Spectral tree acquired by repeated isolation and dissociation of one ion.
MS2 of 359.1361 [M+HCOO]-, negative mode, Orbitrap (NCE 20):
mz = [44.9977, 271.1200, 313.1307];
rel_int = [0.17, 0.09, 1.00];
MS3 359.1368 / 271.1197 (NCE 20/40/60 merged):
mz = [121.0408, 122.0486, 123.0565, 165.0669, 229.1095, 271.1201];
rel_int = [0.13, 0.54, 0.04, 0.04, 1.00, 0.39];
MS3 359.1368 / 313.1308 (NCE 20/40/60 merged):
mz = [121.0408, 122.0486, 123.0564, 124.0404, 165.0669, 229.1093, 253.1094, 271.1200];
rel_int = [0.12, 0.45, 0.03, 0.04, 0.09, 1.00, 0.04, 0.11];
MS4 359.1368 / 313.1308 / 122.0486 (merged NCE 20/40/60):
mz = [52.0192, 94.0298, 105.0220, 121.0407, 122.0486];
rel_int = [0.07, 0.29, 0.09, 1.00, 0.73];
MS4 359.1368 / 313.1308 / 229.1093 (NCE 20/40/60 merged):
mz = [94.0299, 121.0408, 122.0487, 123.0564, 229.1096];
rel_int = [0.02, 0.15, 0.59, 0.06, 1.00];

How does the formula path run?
C17H19N4O5-, minus C3H4O3 gives C14H15N4O2-
C17H19N4O5-, minus CH2O2 gives C16H17N4O3-, minus C10H11N2O2 gives C6H6N2O-
C17H19N4O5-, minus CH2O2 gives C16H17N4O3-, minus C4H4O2 gives C12H13N4O-
formula	C16H18N4O3
smiles	CC(=O)Nc1ccc(Oc2ccc(NC(C)=O)c(N)c2)cc1N
